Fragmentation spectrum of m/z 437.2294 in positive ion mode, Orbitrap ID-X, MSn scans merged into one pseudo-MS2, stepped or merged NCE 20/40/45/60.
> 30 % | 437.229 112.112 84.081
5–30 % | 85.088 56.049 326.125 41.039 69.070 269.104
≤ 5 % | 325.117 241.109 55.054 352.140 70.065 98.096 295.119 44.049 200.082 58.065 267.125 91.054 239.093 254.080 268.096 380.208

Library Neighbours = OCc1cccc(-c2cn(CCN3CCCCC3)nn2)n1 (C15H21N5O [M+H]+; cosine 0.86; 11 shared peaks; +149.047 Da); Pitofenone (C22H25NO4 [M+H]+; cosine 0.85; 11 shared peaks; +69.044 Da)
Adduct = [M+H]+
Formula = C23H28N6O3
Smiles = Cc1cn2c3c(=O)n(C)c(=O)n(C)c3nc2n1-c1ccc(OCCN2CCCCC2)cc1
